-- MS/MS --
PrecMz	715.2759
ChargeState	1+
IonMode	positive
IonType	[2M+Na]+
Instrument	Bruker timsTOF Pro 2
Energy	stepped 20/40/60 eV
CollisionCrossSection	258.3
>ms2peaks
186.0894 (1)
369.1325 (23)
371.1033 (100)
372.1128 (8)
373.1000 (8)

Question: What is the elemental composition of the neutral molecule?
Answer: C20H18N4O2
Question: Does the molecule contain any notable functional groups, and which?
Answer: amide, nitrile, benzene ring, pyridine
Question: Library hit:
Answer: 3-(5-cyano-2,4-dimethyl-6-oxo-1,6-dihydropyridin-3-yl)-N-(quinolin-8-yl)propanamide
Question: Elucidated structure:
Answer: Cc1[nH]c(=O)c(C#N)c(C)c1CCC(=O)Nc1cccc2cccnc12
